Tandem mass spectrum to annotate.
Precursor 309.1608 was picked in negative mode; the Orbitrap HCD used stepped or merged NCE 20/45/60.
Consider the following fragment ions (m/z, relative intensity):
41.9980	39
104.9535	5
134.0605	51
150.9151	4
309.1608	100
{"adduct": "[M-H]-", "diagnostic_ions": "41.9980 = cyanate", "formula": "C19H22N2O2", "rdbe": "10", "smiles": "Cc1cccc(C(=O)NCC(C)NC(=O)c2cccc(C)c2)c1"}
